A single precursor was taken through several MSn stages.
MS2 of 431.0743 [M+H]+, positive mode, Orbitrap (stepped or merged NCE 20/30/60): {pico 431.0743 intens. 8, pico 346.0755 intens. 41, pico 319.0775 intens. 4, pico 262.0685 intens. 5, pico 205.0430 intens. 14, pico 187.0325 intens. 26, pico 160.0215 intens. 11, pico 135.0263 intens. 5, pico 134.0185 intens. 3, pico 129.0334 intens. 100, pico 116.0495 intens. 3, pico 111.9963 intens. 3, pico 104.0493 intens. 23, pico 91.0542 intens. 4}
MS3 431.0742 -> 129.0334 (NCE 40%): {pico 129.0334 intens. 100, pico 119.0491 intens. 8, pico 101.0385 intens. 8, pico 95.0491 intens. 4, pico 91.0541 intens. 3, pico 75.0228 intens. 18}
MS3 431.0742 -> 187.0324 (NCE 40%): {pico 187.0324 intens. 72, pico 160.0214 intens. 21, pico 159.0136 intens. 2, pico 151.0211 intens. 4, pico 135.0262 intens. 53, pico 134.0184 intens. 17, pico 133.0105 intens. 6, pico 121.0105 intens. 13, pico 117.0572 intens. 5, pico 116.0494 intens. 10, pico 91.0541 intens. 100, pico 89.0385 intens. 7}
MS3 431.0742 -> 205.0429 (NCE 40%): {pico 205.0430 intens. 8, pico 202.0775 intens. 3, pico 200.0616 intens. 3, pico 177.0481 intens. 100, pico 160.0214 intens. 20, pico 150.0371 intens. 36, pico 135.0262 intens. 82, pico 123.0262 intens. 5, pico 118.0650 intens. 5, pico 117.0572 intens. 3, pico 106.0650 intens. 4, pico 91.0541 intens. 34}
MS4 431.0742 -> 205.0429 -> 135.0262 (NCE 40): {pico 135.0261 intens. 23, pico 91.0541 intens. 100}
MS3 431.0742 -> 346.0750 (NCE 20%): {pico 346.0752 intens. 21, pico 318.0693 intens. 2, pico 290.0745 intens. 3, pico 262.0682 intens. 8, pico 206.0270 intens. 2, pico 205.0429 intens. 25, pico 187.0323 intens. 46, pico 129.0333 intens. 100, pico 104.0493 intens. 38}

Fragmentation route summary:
C21H15N6OS2+ -(C3H3NS)-> C18H12N5OS+
Question: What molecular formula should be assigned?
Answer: C21H14N6OS2
Question: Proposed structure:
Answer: O=c1c(N=Nc2nccs2)c(-c2ccccc2)[nH]n1-c1nc(-c2ccccc2)cs1
Question: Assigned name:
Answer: BTSA1
